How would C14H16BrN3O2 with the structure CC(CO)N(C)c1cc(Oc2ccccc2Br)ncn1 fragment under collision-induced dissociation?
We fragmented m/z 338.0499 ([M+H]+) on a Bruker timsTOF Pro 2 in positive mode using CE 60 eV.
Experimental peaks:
**5-30%** 66.022; 104.050; 132.045; 154.950; 158.048; 172.087; 198.987; 211.971
**above 30% of base peak** 81.046; 82.030; 173.072; 200.083
CCS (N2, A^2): 166.8
